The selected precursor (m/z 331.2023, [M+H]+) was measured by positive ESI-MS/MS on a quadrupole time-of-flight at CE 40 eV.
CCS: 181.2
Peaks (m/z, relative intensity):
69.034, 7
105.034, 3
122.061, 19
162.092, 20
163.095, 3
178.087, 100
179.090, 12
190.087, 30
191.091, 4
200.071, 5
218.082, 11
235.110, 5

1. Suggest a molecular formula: C19H26N2O3
2. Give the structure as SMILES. O=C(COc1cccc(N2CCCC2=O)c1)NC1CCCCCC1
